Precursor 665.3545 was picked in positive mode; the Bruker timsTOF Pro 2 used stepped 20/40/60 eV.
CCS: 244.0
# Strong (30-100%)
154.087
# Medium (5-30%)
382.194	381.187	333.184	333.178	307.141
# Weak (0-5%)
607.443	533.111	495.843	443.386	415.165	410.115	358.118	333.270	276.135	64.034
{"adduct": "[2M+H]+", "formula": "C18H24N2O4", "smiles": "COC(=O)c1cc(NC(=O)CN2CCCCCC2=O)cc(C)c1C"}
